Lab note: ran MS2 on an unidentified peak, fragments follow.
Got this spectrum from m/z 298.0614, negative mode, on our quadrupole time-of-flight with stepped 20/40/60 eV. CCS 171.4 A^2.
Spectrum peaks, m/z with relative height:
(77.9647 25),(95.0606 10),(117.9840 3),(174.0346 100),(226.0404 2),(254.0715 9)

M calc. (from [M-H]-): 298.0614 + 1.0073 = 299.0687 Da
My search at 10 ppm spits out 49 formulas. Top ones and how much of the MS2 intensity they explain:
C10H13N5O4S -0.5 ppm, 100%
C9H18ClN3O4S -6.6 ppm, 99%
C8H12F3N5O2S +7.7 ppm, 100%
Rather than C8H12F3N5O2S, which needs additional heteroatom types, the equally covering C10H13N5O4S is selected (-0.5 ppm, RDBE 7).
Product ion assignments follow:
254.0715 C9H12N5O2S-, loss of carbon dioxide (CO2)
174.0346 C5H8N3O2S-, loss of C5H4N2O2
95.0606 C5H7N2-, loss of C5H5N3O4S
77.9647 NO2S-, loss of C10H12N4O2
Substructure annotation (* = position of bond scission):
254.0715 *c1cc(NS(=O)(=O)c2cnn(CC)c2)nn1C
174.0346 *NS(=O)(=O)c1cnn(CC)c1
95.0606 *c1cnn(CC)c1
77.9647 *NS(*)(=O)=O
Conclusion: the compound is CCn1cc(S(=O)(=O)Nc2cc(C(=O)O)n(C)n2)cn1, formula C10H13N5O4S.
